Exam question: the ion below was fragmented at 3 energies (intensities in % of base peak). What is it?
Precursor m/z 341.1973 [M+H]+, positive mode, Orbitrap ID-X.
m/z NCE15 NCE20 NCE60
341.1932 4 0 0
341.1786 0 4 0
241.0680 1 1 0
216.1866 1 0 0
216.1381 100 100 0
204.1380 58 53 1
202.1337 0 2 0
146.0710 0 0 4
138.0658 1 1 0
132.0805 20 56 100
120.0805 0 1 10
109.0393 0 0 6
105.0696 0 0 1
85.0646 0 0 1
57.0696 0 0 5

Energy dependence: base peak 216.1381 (C14H18NO+) at low CE -> 132.0805 (C9H10N+) at high CE.
Major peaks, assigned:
216.1381 C14H18NO+, 204.1380 C13H18NO+, 132.0805 C9H10N+
Molecular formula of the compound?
C19H24N4O2
Name:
1-METHYL-N-{[1-(3-METHYLBUTANOYL)-2,3-DIHYDRO-1H-INDOL-5-YL]METHYL}-1H-PYRAZOLE-5-CARBOXAMIDE
Deduced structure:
c12cc(CNC(=O)c3ccnn3C)ccc1N(C(=O)CC(C)C)CC2
